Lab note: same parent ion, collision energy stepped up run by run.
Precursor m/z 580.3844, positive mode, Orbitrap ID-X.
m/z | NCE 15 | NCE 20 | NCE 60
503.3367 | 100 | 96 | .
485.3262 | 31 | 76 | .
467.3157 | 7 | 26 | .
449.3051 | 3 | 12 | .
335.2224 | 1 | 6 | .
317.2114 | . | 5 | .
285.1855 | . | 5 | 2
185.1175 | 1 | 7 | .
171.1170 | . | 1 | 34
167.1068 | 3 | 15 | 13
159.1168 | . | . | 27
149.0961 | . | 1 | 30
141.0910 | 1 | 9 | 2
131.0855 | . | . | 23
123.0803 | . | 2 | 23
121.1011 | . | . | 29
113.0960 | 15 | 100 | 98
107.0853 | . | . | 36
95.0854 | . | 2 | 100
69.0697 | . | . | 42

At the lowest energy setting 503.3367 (C30H47O6+) is the base peak; at the highest, 95.0854 (C7H11+) is.
adduct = [M+NH4]+
fragments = 503.3367 C30H47O6+, 485.3262 C30H45O5+, 467.3157 C30H43O4+, 449.3051 C30H41O3+, 171.1170 C13H15+, 167.1068 C10H15O2+, 159.1168 C12H15+, 149.0961 C10H13O+
formula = C32H50O8
name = Cucurbitacin IIa
smiles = CC(=O)OC(C)(C)CCC(=O)C(C)(O)C1C(O)CC2(C)C3CC=C4C(CC(O)C(O)C4(C)C)C3(C)C(=O)CC12C
